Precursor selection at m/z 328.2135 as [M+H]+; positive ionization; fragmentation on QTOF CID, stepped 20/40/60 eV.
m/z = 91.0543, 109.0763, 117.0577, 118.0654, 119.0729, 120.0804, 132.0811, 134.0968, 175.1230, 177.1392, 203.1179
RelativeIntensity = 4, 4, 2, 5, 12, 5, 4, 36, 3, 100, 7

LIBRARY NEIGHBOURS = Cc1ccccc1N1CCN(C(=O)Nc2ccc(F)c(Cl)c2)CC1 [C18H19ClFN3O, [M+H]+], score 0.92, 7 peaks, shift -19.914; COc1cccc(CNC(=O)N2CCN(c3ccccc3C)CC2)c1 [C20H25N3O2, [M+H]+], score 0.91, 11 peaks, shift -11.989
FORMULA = C18H25N5O
RDBE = 9
SMILES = c1ccc(C)c(N2CCN(C(=O)NCCc3cnn(C)c3)CC2)c1
